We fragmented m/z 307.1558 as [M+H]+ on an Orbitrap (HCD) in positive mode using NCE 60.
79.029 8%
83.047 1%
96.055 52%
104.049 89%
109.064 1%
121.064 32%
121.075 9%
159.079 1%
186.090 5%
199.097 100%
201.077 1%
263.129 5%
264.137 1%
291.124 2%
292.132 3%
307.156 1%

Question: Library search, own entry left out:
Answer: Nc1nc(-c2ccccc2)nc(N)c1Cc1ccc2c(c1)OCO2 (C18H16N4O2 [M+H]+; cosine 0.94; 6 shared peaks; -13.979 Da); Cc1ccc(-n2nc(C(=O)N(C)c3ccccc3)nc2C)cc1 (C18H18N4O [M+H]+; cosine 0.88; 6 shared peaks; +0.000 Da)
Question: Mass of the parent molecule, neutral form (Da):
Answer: 306.1481
Question: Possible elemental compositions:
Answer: C10H20ClFN8 (+0.6 ppm), C18H18N4O (+1.5 ppm), C18H26S2 (+3.0 ppm); 14 CHNOPSFCl formulas within 5 ppm
Question: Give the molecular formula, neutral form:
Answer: C18H18N4O
Question: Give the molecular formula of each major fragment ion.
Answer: 199.097 C11H11N4+, 186.090 C10H10N4+, 121.064 C8H9O+
Question: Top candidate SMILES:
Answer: COc1ccc(Cc2c(N)nc(-c3ccccc3)nc2N)cc1
